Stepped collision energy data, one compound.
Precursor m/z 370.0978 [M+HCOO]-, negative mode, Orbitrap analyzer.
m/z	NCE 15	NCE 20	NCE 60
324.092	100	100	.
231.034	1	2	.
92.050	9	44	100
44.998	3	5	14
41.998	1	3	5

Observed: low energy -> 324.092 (C16H14N5OS-) base peak; high energy -> 92.050 (C6H6N-) base peak.
- Note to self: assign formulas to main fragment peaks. 324.092 C16H14N5OS-; 92.050 C6H6N-
- Which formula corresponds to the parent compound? C16H15N5OS
- Annotated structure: O=C(Cc1cccnc1)NC1CN(c2ncnc3ccsc23)C1
